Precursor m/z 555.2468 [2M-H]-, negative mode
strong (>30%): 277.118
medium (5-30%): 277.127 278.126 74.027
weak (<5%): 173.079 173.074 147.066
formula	C14H18N2O4
precursor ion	C28H35N4O8-
name	2-[2-(8-methoxy-1,2,3,4-tetrahydroquinolin-1-yl)acetamido]acetic acid
smiles	COc1cccc2c1N(CC(=O)NCC(=O)O)CCC2
instrument	Bruker timsTOF Pro 2
collision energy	stepped 20/40/60 eV
ccs	226.1
